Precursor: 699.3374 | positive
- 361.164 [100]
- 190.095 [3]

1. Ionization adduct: [2M+Na]+
2. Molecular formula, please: C19H22N4O2
3. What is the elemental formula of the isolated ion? C38H44N8NaO4+
4. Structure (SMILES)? Cc1nc(C2CCCN(C(=O)Cc3c[nH]c4c(C)cccc34)C2)no1
5. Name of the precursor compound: 1-[3-(5-methyl-1,2,4-oxadiazol-3-yl)piperidin-1-yl]-2-(7-methyl-1H-indol-3-yl)ethan-1-one
6. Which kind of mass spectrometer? Bruker timsTOF Pro 2
7. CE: 60 eV
8. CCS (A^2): 252.8
